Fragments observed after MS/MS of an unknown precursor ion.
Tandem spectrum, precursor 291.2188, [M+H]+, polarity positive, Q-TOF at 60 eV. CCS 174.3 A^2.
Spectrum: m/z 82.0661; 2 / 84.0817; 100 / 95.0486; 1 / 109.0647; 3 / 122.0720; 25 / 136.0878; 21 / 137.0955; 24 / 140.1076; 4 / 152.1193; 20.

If [M+H]+ is correct, the neutral compound is 291.2188 - 1.0073 = 290.2115 Da.
Formula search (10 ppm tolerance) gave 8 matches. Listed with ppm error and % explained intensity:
C13H27FN4O2 -1.0 ppm, 86%
C14H31N2O2P -2.7 ppm, 86%
C16H26N4O +3.0 ppm, 100%
Top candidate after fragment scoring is C16H26N4O at +3.0 ppm with RDBE 6.
The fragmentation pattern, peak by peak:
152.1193 C8H14N3+, loss of C8H13NO
140.1076 C8H14NO+, loss of C8H13N3
136.0878 C7H10N3+, loss of C9H17NO
122.0720 C6H8N3+, loss of C10H19NO
84.0817 C5H10N+, loss of C11H17N3O; tetrahydropyridinium (piperidine type)
Bond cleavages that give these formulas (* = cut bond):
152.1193 *Nc1ccnc(C(C)(C)C)n1
140.1076 *C1CCCN(C(=O)CC)C1
84.0817 *C1CCCN(*)C1
Hence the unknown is CCC(=O)N1CCCC(Nc2ccnc(C(C)(C)C)n2)C1, corresponding to C16H26N4O.
